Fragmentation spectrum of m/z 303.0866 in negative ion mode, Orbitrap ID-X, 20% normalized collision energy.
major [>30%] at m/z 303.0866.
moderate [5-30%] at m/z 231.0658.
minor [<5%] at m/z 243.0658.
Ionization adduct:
[M-H]-
Write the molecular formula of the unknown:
C16H16O6
Annotate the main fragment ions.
231.0658 C13H11O4-
What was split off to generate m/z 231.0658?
C3H4O2
Rings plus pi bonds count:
9
Biosynthetic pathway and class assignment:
Shikimates and Phenylpropanoids > Isoflavonoids
Putative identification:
(R)-7-(Hydroxymethyl)-7,8-dihydro-6H-dibenzo[b,d]oxocine-3,7,10,11-tetraol
Give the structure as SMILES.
OCC1(O)COc2cc(O)ccc2-c2cc(O)c(O)cc2C1
Q: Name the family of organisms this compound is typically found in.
Fabaceae
